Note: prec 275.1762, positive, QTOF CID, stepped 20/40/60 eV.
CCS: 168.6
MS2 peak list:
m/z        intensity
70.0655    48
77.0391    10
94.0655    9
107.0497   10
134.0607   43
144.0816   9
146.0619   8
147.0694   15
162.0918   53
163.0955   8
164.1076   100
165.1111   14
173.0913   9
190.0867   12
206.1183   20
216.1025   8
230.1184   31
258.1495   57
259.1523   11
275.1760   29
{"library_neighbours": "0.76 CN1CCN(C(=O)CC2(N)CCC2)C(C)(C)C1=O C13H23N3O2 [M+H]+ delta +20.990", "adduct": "[M+H]+", "neutral_mass": "274.1681", "candidate_formulas": "C9H22N8S (+0.4 ppm), C16H22N2O2 (+2.9 ppm), C14H27O3P (-3.1 ppm), C15H27ClO2 (-3.8 ppm), C11H23ClN6 (+6.0 ppm); 9 CHNOPSFCl formulas within 10 ppm", "formula": "C16H22N2O2", "fragments": "258.1495 C16H20NO2+; 164.1076 C10H14NO+; 162.0918 C10H12NO+; 134.0607 C8H8NO+; 70.0655 C4H8N+", "neutral_losses": "H3N (ammonia) to 258.1495", "smiles": "Cc1ccc2c(c1)OC(C)CN2C(=O)CC1(N)CCC1", "name": "2-(1-aminocyclobutyl)-1-(2,7-dimethyl-3,4-dihydro-2H-1,4-benzoxazin-4-yl)ethan-1-one"}
